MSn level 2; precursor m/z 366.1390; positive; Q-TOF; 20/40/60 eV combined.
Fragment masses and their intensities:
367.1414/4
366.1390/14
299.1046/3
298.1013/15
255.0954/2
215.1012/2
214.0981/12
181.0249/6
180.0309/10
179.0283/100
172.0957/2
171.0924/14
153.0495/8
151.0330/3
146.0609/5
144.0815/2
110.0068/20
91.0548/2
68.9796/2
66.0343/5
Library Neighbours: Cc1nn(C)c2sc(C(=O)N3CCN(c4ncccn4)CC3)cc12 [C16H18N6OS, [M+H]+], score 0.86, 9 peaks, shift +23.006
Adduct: [M+H]+
Candidate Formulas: C19H19N5OS (+1.9 ppm), C11H20F5N5OS (+2.3 ppm), C17H24N3O2PS (-2.6 ppm), C11H24FNO11 (-4.4 ppm), C16H29ClNO2PS (-7.6 ppm); 89 CHNOPSFCl formulas within 10 ppm
Formula: C19H19N5OS
Smiles: Cc1nn(C)c2sc(C(=O)NCc3ccccc3Cn3cccn3)cc12
